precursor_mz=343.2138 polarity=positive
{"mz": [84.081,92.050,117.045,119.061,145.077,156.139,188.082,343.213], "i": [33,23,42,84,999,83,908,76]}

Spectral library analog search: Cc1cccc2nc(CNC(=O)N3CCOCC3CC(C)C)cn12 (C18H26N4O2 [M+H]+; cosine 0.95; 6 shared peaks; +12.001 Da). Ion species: [M+H]+. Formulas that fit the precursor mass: C10H28FN8O2P (+2.4 ppm), C18H31ClN2O2 (-2.6 ppm), C19H26N4O2 (+2.8 ppm), C15H32ClFN2O3 (-5.9 ppm), C9H30N10S2 (-9.1 ppm); 33 CHNOPSFCl formulas within 10 ppm. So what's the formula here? C19H26N4O2. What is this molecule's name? 4-(cyclopropylmethoxy)-N-({5-methylimidazo[1,2-a]pyridin-2-yl}methyl)piperidine-1-carboxamide. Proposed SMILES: Cc1cccc2nc(CNC(=O)N3CCC(OCC4CC4)CC3)cn12. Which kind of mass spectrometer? Bruker timsTOF Pro 2. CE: stepped 20/40/60 eV. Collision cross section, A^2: 192.8.
